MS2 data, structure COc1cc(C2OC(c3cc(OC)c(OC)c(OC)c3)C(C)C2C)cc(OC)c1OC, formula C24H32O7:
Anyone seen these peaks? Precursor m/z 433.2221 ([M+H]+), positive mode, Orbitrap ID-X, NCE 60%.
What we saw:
S > 30 %: [138.068	154.063	166.063	181.086	201.091	216.115]
M 5–30 %: [148.052	165.055	169.087	173.097	195.066	217.087]
